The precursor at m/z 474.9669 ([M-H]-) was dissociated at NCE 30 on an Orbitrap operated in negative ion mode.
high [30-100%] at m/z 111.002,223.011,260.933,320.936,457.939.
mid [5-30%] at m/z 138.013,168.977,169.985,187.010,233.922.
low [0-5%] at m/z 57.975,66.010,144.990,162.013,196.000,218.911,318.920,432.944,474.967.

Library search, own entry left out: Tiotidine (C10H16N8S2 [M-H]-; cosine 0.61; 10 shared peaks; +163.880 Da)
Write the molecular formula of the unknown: C14H17BrN6O2S3
Give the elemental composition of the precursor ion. C14H16BrN6O2S3-
Interpreted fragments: 457.939 C14H13BrN5O2S3-; 320.936 C9H10BrN2O2S2-; 218.911 C6H4BrO2S-; 169.985 C5H4N3S2-; 168.977 C5H3N3S2-; 138.013 C5H4N3S-; 111.002 C4H3N2S-
Ring/double-bond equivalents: 9
SMILES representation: NC(N)=Nc1nc(CSCCN=CNS(=O)(=O)c2ccc(Br)cc2)cs1
Common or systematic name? Ebrotidine
